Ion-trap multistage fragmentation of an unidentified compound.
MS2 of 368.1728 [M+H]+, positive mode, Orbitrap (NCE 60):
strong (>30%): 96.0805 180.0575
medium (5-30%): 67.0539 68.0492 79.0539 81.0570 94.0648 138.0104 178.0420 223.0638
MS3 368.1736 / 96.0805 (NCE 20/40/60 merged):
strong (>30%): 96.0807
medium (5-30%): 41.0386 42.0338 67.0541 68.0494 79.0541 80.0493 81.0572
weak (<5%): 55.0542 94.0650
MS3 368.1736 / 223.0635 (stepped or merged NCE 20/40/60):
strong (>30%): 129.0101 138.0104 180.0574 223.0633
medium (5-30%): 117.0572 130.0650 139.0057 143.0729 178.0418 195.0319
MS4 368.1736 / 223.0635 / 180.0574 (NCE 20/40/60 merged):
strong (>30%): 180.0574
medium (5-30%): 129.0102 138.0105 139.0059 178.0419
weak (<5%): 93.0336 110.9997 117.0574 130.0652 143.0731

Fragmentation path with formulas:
C18H27ClN3O3+, minus C12H17ClN2O3 gives C6H10N+
C18H27ClN3O3+, minus C7H15NO2 gives C11H12ClN2O+, minus CHNO gives C10H11ClN+
1. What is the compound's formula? C18H26ClN3O3
2. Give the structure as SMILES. COCC1(O)CCN(C(=O)NC2CCN(c3cccc(Cl)c3)C2)CC1
3. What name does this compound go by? N-[1-(3-chlorophenyl)pyrrolidin-3-yl]-4-hydroxy-4-(methoxymethyl)piperidine-1-carboxamide
